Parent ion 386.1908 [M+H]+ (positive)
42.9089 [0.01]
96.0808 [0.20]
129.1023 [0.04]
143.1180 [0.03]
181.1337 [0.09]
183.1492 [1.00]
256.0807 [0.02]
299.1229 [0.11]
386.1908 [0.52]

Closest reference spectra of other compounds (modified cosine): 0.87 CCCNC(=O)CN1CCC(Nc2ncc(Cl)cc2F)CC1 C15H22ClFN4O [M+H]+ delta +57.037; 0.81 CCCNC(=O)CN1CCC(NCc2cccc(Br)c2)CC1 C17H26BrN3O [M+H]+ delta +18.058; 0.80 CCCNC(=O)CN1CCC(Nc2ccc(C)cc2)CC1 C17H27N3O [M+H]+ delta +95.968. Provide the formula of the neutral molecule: C16H22F3N7O. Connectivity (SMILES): CCCNC(=O)CN1CCC(Nc2cc(C(F)(F)F)nc3ncnn23)CC1. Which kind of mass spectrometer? Orbitrap ID-X. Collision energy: NCE 20%.
